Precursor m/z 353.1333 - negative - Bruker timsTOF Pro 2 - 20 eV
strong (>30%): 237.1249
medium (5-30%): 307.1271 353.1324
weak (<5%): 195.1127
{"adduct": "[M+HCOO]-", "neutral_mass": "308.1348", "candidate_formulas": "C13H19F3N2O3 (+1.0 ppm), C19H20N2S (+1.2 ppm), C11H16N8O3 (+1.8 ppm); 34 CHNOPSFCl formulas within 10 ppm", "formula": "C13H19F3N2O3", "fragments": "307.1271 C13H18F3N2O3-; 237.1249 C12H17N2O3-", "smiles": "CC(=O)N1CC(C(=O)N2CCCC(O)(C(F)(F)F)CC2)C1"}
